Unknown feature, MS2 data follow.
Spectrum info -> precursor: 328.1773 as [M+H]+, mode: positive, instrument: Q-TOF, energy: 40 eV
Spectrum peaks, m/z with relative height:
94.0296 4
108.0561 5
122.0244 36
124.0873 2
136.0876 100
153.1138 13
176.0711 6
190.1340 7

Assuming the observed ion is [M+H]+, M is 328.1773 - 1.0073 = 327.1700 Da.
Mass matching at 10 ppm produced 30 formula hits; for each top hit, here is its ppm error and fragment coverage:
C17H21N5O2 +1.5 ppm, 100%
C14H22FN5O3 -2.0 ppm, 100%
C15H26N3O3P -3.5 ppm, 100%
C12H22ClN9 +4.1 ppm, 100%
Equally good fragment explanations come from C17H21N5O2 and C12H22ClN9. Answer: C17H21N5O2, with +1.5 ppm error and RDBE 10.
Diagnostic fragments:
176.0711 C10H10NO2+, loss of C7H12N4
153.1138 C7H13N4+, loss of C10H9NO2
136.0876 C7H10N3+, loss of C10H12N2O2
122.0244 C6H4NO2+, loss of C11H18N4
108.0561 C5H6N3+, loss of C12H16N2O2
94.0296 C5H4NO+, loss of C12H18N4O
Everything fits O=C(NCCc1nnc2n1CCC2)c1ccc(OCC2CC2)nc1, a C17H21N5O2 molecule.
